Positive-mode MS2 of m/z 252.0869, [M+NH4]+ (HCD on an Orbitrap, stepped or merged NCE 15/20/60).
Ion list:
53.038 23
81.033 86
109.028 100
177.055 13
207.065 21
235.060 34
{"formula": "C12H10O5", "groups": "aldehyde; furan", "smiles": "O=Cc1ccc(COCc2ccc(C=O)o2)o1", "name": "Cirsiumaldehyde"}
